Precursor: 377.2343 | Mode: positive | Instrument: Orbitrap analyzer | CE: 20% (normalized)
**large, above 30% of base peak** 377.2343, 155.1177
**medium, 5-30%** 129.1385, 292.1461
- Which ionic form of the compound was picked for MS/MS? [M+H]+
- Neutral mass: 376.2275
- Which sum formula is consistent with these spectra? C20H29FN4O2
- Can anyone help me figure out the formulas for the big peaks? 292.1461 C15H19FN3O2+; 155.1177 C8H15N2O+; 129.1385 C7H17N2+
- Which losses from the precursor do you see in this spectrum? C5H11N (piperidine) to 292.1461
- Canonical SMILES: O=C(NCCN1CCCCC1)NC1CCN(C(=O)c2ccccc2F)CC1
